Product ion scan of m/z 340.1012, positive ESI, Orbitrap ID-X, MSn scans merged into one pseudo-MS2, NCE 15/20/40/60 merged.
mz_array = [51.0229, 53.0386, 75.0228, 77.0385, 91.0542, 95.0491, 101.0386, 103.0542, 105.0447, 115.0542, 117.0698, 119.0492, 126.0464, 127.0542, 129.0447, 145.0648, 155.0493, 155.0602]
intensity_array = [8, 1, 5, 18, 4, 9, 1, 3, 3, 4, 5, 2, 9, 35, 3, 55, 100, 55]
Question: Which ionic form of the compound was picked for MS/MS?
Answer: [M+H]+
Question: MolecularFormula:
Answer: C19H17NO3S
Question: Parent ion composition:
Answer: C19H18NO3S+
Question: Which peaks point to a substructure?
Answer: 77.0385 = phenyl
Question: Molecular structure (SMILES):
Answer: CCc1cc(C(=O)OC)c(NC(=O)c2cccc3ccccc23)s1
